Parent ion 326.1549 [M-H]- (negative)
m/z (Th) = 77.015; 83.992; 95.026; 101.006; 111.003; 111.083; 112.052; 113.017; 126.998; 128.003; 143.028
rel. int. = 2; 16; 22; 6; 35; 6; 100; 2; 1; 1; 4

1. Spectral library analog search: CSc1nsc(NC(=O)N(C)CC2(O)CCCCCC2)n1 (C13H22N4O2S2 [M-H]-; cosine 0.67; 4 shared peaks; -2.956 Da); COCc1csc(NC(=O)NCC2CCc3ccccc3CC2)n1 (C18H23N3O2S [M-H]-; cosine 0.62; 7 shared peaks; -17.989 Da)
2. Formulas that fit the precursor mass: C15H25N3O3S (+1.6 ppm), C12H24ClF2N5O (-4.8 ppm), C11H25N3O8 (-6.1 ppm), C10H23F2N7OS (-9.5 ppm), C11H21N9OS (+9.8 ppm); 35 CHNOPSFCl formulas within 10 ppm
3. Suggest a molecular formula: C15H25N3O3S
4. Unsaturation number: 5
5. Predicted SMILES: COCc1csc(NC(=O)N(C)CC2(O)CCCCCC2)n1
6. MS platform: Bruker timsTOF Pro 2
7. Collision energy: 60 eV
8. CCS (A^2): 184.3
